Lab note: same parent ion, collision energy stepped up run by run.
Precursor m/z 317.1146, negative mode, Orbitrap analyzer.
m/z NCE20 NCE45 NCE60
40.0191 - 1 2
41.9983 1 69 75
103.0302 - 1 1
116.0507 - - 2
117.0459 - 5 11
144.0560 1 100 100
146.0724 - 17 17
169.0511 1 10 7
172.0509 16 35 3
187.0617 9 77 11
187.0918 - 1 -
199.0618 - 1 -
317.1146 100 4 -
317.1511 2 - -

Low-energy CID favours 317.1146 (C17H13N6O-), whereas high-energy CID favours 144.0560 (C8H6N3-).
ADDUCT: [M-H]-
FORMULA: C17H14N6O
SMILES: O=C(NCc1nc2ccccc2[nH]1)c1cc(-c2ccncc2)n[nH]1
